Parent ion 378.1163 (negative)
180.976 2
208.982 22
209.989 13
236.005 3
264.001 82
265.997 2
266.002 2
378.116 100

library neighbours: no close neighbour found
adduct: [M-H]-
formula: C17H22ClN5OS
fragments: 264.001 C11H7ClN3OS-, 236.005 C10H7ClN3S-, 209.989 C8H5ClN3S-
groups: amide, tertiary amine, thioether, benzene ring, piperazine, aryl chloride
smiles: CCN1CCN(C(=O)C(C)Sc2nnc(-c3ccc(Cl)cc3)[nH]2)CC1
instrument: Bruker timsTOF Pro 2
collision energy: 20 eV
ccs: 193.1
